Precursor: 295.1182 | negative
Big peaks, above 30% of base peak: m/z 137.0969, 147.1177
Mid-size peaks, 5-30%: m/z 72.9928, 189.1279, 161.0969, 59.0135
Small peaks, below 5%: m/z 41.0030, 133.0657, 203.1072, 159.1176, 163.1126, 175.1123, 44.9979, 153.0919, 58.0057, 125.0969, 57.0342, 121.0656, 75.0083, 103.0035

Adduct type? [M-H]-. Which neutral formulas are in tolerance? C15H20O6 (-1.7 ppm), C11H17ClN8 (-3.4 ppm), C8H17FN6O5 (+3.5 ppm); 15 CHNOPSFCl formulas within 5 ppm. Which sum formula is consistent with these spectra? C15H20O6. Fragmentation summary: 147.1177 C11H15-; 137.0969 C9H13O-; 72.9928 C2HO3-. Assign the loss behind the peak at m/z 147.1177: C4H4O6. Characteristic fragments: 59.0135 = acetate or sugar cross-ring ion. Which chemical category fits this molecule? Prenol lipids / Terpene lactones. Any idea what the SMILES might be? C1(C)(C)CC2C=C(C(=O)O)C3COC(=O)C(O)(CO)C23C1. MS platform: Orbitrap ID-X. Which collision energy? 60% (normalized).
